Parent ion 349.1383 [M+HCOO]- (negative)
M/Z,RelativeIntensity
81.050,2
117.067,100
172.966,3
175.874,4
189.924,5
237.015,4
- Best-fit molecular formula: C14H19F3N2O2
- Deduce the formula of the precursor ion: C15H20F3N2O4-
- Key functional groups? alcohol, urea, benzene ring, trifluoromethyl
- SMILES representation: CC(CO)NC(=O)NC(C)Cc1ccccc1C(F)(F)F
- Instrument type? Bruker timsTOF Pro 2
- Which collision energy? 60 eV
- Collision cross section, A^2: 173.1
